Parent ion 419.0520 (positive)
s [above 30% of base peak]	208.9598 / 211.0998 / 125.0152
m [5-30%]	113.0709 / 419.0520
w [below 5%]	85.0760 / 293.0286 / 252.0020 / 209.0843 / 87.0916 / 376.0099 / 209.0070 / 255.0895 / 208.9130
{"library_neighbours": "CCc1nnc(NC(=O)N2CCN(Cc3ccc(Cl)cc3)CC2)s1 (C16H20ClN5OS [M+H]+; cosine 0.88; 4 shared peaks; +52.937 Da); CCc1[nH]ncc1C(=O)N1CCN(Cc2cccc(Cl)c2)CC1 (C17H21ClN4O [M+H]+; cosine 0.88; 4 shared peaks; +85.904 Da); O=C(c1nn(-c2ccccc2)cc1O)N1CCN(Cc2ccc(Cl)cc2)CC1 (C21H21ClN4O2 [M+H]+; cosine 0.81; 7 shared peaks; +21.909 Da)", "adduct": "[M+H]+", "formula": "C20H20BrClN2O", "fragments": "211.0998 C11H16ClN2+; 208.9598 C9H6BrO+; 125.0152 C7H6Cl+", "groups": "amide, tertiary amine, benzene ring, piperazine, aryl chloride, aryl bromide", "smiles": "O=C(C=Cc1ccc(Br)cc1)N1CCN(Cc2ccc(Cl)cc2)CC1", "instrument": "Orbitrap ID-X", "collision_energy": "NCE 20"}
